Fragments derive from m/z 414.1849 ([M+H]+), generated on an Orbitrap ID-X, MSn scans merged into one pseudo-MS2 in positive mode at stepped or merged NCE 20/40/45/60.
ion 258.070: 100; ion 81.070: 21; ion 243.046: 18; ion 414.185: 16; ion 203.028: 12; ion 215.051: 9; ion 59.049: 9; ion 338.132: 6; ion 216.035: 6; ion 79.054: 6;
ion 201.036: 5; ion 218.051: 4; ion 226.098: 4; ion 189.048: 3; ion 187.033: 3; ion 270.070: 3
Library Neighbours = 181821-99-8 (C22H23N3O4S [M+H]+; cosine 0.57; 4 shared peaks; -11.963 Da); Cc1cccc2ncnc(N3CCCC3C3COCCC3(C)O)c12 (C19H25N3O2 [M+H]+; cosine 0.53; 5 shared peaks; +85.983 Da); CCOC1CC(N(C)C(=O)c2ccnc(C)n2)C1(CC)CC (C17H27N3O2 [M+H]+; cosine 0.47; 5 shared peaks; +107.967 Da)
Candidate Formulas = C22H24F5NO (-0.4 ppm), C22H27N3O3S (+0.8 ppm), C30H23NO (-0.8 ppm), C13H28ClN7O6 (-3.2 ppm), C19H26ClF2N5O (-4.3 ppm); 59 CHNOPSFCl formulas within 5 ppm
Formula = C22H27N3O3S
Fragments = 338.132 C19H20N3OS+, 258.070 C13H12N3OS+, 81.070 C6H9+, 79.054 C6H7+, 59.049 C3H7O+
Groups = methoxy; benzene ring; pyridine; thiazole
Smiles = COCCOC1CCC(Nc2cc(=O)n(C)c3ccc(-c4cncs4)cc23)CC1
Name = CD38 inhibitor 1
